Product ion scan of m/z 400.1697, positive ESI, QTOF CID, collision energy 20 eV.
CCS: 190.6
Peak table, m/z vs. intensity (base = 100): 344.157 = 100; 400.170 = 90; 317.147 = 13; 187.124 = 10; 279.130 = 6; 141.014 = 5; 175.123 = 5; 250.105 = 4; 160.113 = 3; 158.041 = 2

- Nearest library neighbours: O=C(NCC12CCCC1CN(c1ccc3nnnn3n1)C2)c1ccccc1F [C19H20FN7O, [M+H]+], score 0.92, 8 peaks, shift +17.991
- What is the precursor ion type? [M+H]+
- Anyone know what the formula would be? C19H19F2N7O
- Give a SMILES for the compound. O=C(NCC12CCCC1CN(c1ccc3nnnn3n1)C2)c1c(F)cccc1F
